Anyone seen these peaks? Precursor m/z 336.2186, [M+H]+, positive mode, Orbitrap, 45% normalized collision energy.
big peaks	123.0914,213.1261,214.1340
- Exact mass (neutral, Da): 335.2110
- Elemental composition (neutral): C20H25N5
- Peak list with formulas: 214.1340 C13H16N3+; 213.1261 C13H15N3+; 123.0914 C7H11N2+
- Compound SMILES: Cc1cc(C(C)Nc2ccc(-c3cn4c(n3)CCCC4)cc2)nn1C
